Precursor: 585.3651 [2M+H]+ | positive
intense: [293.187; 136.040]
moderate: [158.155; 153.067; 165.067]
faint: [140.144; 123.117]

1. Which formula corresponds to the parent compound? C16H24N2O3
2. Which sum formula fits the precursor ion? C32H49N4O6+
3. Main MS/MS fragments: 293.187 C16H25N2O3+, 165.067 C8H9N2O2+, 158.155 C9H20NO+, 153.067 C7H9N2O2+, 136.040 C7H6NO2+
4. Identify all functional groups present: amide; pyridine
5. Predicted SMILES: Cc1cc(=O)[nH]cc1C(=O)NCC1CCOC1C(C)(C)C
6. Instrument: Bruker timsTOF Pro 2
7. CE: stepped 20/40/60 eV
8. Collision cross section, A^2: 237.3
